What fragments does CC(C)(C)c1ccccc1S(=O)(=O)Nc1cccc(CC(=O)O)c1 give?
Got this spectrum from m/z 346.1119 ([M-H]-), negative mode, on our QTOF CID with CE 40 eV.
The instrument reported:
105.0590:999[C7H7N-] 169.0191:23[C7H7NO2S-] 197.0647:296[C10H13O2S-] 238.1604:159 301.1153:21[C17H19NO2S-] 302.1224:899[C17H20NO2S-]
